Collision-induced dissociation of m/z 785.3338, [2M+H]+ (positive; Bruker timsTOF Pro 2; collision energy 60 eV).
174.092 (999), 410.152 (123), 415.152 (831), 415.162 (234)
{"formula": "C22H21FN4O2", "fragments": "174.092 C11H12NO+", "groups": "amide, lactam, benzene ring, pyrazole, aryl fluoride", "smiles": "Cc1cc(C(=O)NC(C)c2ccc3c(c2)CCC(=O)N3)nn1-c1ccc(F)cc1"}
